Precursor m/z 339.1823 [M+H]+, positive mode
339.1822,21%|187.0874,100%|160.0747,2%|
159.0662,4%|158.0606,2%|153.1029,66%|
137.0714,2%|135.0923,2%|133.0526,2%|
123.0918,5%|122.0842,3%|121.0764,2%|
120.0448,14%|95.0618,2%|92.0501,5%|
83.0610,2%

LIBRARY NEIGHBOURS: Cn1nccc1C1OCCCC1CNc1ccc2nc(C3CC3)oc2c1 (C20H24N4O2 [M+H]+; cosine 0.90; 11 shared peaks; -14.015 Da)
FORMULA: C19H22N4O2
FRAGMENTS: 187.0874 C11H11N2O+, 153.1029 C8H13N2O+, 123.0918 C7H11N2+, 122.0842 C7H10N2+, 120.0448 C7H6NO+, 92.0501 C6H6N+
SMILES: c1(C2OCCC2CNc2ccc3oc(C4CC4)nc3c2)ccnn1C
INSTRUMENT: Bruker timsTOF Pro 2
COLLISION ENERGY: stepped 20/40/60 eV
CCS: 176.4
